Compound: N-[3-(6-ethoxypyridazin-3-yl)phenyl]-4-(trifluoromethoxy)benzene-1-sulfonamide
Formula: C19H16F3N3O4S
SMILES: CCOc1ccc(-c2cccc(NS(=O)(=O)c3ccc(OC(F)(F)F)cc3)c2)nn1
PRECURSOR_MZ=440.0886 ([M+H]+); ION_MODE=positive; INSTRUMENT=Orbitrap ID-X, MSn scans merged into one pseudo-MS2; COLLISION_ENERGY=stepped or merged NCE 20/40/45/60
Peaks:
215.1053, 550; 187.0738, 1000
186.0661, 310 C10H8N3O+; 160.0629, 936
131.0602, 543; 130.0650, 453
104.0493, 182; 103.0541, 188
89.0384, 155; 78.0463, 194
77.0385, 225 C6H5+; 51.0229, 147
